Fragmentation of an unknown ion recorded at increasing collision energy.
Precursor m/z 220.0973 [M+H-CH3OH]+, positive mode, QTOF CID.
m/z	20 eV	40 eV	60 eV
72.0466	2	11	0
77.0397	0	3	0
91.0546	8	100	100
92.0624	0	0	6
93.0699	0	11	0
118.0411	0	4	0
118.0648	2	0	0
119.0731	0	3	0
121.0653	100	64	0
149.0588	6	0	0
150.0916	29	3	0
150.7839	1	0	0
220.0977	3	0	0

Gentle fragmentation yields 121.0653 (C8H9O+) as the main ion, while stronger fragmentation makes 91.0546 (C7H7+) the main ion.
Molecular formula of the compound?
C13H17NO4
What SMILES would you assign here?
COC(=O)CCNC(=O)Cc1ccccc1OC
